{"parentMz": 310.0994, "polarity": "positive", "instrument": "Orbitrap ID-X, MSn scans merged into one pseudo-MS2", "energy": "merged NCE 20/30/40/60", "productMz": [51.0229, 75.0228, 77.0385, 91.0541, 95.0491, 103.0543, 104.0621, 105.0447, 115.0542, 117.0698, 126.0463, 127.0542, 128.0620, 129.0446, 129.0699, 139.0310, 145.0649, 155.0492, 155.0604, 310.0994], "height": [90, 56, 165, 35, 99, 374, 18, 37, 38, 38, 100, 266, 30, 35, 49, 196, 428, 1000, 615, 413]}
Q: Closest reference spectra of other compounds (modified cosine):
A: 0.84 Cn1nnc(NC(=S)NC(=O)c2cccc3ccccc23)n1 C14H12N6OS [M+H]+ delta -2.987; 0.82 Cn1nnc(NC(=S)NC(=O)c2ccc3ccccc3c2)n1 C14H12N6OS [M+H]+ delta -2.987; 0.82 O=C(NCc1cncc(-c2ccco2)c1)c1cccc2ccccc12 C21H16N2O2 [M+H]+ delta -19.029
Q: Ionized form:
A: [M+H]+
Q: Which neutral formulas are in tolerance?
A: C19H16ClNO (+0.3 ppm), C11H18Cl2FN5 (-0.7 ppm), C18H16NO2P (+0.8 ppm), C10H17F5NO2P (+1.3 ppm), C11H20ClN3O3S (+2.4 ppm); 25 CHNOPSFCl formulas within 5 ppm
Q: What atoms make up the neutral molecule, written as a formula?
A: C19H16ClNO
Q: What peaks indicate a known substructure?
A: 91.0541 = benzyl/tropylium; 77.0385 = phenyl
Q: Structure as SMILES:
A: O=C(NCCc1cccc(Cl)c1)c1cccc2ccccc12
